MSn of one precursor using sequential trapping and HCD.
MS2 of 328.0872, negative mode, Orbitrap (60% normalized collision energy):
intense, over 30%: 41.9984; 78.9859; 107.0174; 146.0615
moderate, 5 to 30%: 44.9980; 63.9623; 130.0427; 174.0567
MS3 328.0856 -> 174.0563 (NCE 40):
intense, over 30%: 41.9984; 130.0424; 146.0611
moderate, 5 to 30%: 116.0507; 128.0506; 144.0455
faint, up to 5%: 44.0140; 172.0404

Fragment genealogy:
C14H18NO6S- -(C4H10O4S)-> C10H8NO2-
adduct	[M+HCOO]-
formula	C13H17NO4S
smiles	O=S(C)(=O)C(C)C(=O)NC1c2ccccc2CC1O
